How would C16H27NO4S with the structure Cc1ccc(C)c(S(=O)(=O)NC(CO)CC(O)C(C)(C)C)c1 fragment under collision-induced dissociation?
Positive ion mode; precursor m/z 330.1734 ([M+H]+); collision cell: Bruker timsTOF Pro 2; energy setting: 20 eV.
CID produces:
105.0706 (17)
105.0739 (4)
109.0985 (44)
127.1137 (6)
153.0386 (8)
169.0320 (67)
170.0396 (4)
186.0600 (5)
192.1122 (5)
228.0681 (100)
